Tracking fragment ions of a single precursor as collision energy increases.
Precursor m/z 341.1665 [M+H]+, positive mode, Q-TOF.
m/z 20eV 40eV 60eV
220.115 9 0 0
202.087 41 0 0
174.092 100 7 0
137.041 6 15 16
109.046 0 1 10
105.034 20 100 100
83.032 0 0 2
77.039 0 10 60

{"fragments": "202.087 C12H12NO2+; 109.046 C7H6F+; 105.034 C7H5O+; 77.039 C6H5+", "formula": "C20H21FN2O2", "smiles": "O=C(NCCc1cccc(F)c1)C1CCCN1C(=O)c1ccccc1", "name": "1-benzoyl-N-[2-(3-fluorophenyl)ethyl]pyrrolidine-2-carboxamide"}
